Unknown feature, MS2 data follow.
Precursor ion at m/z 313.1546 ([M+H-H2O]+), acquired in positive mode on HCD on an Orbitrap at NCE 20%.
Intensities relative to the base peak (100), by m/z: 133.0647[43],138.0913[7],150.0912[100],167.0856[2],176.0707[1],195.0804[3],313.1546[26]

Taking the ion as [M+H-H2O]+, the neutral mass is 313.1546 + 17.0033 = 330.1579 Da.
5 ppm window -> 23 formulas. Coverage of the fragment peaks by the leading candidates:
C18H22N2O4 -0.2 ppm, 100%
C13H23ClN6O2 +2.4 ppm, 99%
C12H23N6O3P +2.9 ppm, 100%
C11H19FN8O3 +4.5 ppm, 100%
Candidate C18H22N2O4 preferred (-0.2 ppm, RDBE 9); candidates such as C12H23N6O3P achieve the same coverage only with more heteroatom kinds.
The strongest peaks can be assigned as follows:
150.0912 C9H12NO+, loss of C9H9NO2
138.0913 C8H12NO+, loss of C10H9NO2
133.0647 C9H9O+, loss of C9H12N2O2
The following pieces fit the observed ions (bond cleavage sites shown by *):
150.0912 *NCC1(*)CCCc2occc21
138.0913 *Nc1ccc(OCC)cc1
133.0647 *CC1(*)CCCc2occc21
Our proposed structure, o1ccc2c1CCCC2(O)CNC(=O)Nc1ccc(OCC)cc1, matches the formula C18H22N2O4.
